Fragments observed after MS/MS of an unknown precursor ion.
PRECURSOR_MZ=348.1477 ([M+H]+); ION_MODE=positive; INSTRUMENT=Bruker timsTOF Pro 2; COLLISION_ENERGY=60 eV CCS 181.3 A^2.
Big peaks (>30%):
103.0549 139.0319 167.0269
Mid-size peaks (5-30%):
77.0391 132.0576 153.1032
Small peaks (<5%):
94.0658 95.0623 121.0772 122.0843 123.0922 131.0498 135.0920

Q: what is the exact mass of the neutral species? 347.1401. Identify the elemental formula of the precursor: C18H23ClN3O2+. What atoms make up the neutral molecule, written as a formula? C18H22ClN3O2. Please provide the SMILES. Cn1cc(C2OCCC2CNCc2cc(Cl)cc3c2OCC3)cn1.
